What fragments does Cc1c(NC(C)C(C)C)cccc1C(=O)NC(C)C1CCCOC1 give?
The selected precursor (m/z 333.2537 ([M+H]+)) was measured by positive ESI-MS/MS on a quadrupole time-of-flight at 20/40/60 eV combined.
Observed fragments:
77.0396 27
79.0552 38
106.0659 150
118.0659 26
133.0913 30
134.0608 52
134.0972 30
146.0971 27
176.1442 106
204.1394 999
333.2545 83
CCS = 189.3
